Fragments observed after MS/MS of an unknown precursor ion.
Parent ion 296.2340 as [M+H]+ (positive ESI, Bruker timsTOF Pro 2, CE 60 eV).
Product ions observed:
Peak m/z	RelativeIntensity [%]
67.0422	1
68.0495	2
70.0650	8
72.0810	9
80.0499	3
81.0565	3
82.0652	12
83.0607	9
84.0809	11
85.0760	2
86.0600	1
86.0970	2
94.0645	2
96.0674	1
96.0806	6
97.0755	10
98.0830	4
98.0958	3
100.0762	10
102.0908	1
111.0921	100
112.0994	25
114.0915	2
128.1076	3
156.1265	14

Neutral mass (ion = [M+H]+): 296.2340 - 1.0073 = 295.2267 Da.
10 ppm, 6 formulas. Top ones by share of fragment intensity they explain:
C9H29N9S +0.2 ppm, 24%
C16H29N3O2 +2.5 ppm, 90%
C11H30ClN7 +5.4 ppm, 5%
C9H26FN9O +7.8 ppm, 36%
C11H27F2N7 -9.7 ppm, 24%
Best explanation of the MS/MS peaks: C16H29N3O2 (+2.5 ppm, RDBE 4).
Breaking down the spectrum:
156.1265 C8H16N2O+, loss of C8H14NO
112.0994 C6H12N2+, loss of C10H18NO2
111.0921 C6H11N2+, loss of C10H19NO2
100.0762 C5H10NO+, loss of C11H20N2O
97.0755 C5H9N2+, loss of C11H21NO2
84.0809 C5H10N+, loss of C11H20N2O2
82.0652 C5H8N+, loss of C11H22N2O2
Bond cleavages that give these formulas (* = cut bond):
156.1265 *N1CCN(CC(C)O)C(C)C1
97.0755 *N1CCN(*)C(C)C1
We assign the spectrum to 1-{4-[(5-tert-butyl-1,3-oxazol-2-yl)methyl]-2-methylpiperazin-1-yl}propan-2-ol, formula C16H29N3O2, SMILES C(C)(C)(C)c1cnc(CN2CCN(CC(C)O)C(C)C2)o1.
